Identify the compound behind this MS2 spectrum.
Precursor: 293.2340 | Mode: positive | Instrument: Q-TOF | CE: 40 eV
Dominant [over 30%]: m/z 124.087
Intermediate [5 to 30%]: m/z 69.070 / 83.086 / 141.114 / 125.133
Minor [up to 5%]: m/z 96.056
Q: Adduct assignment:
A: [M+H]+
Q: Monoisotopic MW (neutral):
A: 292.2263
Q: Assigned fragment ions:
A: 124.087 C6H10N3+, 83.086 C6H11+, 69.070 C5H9+
Q: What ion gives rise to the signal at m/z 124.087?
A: C6H10N3+
Q: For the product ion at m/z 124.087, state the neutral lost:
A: C10H19NO
Q: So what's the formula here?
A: C16H28N4O
Q: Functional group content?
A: amide
Q: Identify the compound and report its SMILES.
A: CC1CC(C(=O)NCCCc2ncnn2C)CC(C)(C)C1
